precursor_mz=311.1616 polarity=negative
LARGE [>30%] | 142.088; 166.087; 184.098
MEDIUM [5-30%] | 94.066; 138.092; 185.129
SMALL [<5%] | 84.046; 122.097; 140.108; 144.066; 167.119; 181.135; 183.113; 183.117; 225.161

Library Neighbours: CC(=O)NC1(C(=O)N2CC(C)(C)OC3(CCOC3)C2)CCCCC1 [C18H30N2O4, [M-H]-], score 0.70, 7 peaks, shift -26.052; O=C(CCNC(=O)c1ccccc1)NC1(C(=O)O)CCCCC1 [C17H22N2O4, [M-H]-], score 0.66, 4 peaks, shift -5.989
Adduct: [M-H]-
Formula: C15H24N2O5
Fragments: 184.098 C9H14NO3-; 166.087 C9H12NO2-; 142.088 C7H12NO2-
Smiles: CC(=O)NC(C(=O)N1CCOC(CC(=O)O)C1)C1CCCC1
Instrument: Bruker timsTOF Pro 2
Collision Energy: 40 eV
Ccs: 175.1
